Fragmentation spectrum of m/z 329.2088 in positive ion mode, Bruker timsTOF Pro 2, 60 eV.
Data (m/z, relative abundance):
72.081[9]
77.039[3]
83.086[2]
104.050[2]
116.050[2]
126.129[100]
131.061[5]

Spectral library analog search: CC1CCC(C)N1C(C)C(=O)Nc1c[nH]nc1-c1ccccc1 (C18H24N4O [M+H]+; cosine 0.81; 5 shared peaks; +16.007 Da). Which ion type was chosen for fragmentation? [M+H]+. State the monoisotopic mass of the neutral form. 328.2012. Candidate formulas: C19H27F3O (+0.4 ppm), C17H24N6O (+1.1 ppm), C11H29ClN6O3 (+7.8 ppm); 26 CHNOPSFCl formulas within 10 ppm. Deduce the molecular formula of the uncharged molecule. C17H24N6O. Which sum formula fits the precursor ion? C17H25N6O+. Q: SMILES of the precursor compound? N1(C(C)C(=O)NCc2ccc(-c3nnn[nH]3)cc2)CCCCCC1.
